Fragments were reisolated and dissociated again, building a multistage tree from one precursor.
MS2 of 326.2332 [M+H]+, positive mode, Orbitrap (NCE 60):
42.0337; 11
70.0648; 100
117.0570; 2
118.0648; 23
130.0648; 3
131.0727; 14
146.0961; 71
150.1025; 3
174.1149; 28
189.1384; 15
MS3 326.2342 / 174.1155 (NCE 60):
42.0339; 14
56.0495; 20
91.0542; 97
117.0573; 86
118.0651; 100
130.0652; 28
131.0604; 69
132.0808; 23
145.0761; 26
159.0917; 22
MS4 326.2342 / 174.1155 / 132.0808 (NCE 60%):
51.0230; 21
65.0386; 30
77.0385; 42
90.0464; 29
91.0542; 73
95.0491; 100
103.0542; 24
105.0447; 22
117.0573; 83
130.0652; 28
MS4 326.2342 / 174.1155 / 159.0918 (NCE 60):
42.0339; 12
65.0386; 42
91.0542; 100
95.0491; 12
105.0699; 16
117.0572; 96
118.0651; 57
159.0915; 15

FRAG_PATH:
C19H28N5+, minus C8H14N3 gives C11H14N2+, minus C2H4N gives C9H10N+
C19H28N5+, minus C8H14N3 gives C11H14N2+, minus CH3 gives C10H11N2+
{"formula": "C19H27N5", "name": "Dapiprazole", "smiles": "Cc1ccccc1N1CCN(CCc2nnc3n2CCCC3)CC1"}
